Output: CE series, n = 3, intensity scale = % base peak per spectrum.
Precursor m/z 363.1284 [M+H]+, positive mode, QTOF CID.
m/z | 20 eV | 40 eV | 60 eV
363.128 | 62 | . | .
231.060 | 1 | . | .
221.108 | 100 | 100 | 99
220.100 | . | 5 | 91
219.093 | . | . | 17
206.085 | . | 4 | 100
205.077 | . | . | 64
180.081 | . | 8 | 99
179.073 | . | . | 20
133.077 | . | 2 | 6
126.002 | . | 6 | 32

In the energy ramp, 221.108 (C15H13N2+) starts as the base peak and 206.085 (C14H10N2+) ends as it.
Identify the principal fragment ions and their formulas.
221.108 C15H13N2+, 220.100 C15H12N2+, 219.093 C15H11N2+, 206.085 C14H10N2+, 205.077 C14H9N2+, 126.002 C5H4NOS+
What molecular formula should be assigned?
C20H18N4OS
Report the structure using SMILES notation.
Cc1nc(C(=O)NC(c2ccccc2)c2nc3ccccc3n2C)cs1
Name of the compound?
2-methyl-N-[(1-methyl-1H-1,3-benzodiazol-2-yl)(phenyl)methyl]-1,3-thiazole-4-carboxamide
